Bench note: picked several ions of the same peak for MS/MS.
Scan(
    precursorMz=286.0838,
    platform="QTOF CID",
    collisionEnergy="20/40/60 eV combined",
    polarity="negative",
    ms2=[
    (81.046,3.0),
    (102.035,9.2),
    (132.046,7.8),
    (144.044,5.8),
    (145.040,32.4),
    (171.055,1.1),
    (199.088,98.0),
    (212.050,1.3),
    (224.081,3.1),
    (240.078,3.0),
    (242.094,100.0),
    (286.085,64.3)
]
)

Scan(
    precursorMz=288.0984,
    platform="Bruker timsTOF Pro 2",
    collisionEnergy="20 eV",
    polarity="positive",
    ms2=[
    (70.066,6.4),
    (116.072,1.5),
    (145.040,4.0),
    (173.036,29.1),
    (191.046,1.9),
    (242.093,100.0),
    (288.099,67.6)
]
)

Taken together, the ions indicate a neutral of 287.0911 from 286.0838 as [M-H]-, 287.0911 from 288.0984 as [M+H]+.
1. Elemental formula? C14H13N3O4
2. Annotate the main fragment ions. from the [M+H]+ precursor, 242.093 C13H12N3O2+, 173.036 C9H5N2O2+, 145.040 C8H5N2O+, 70.066 C4H8N+
3. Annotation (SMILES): O=C(O)C1CCCN1C(=O)c1n[nH]c(=O)c2ccccc12
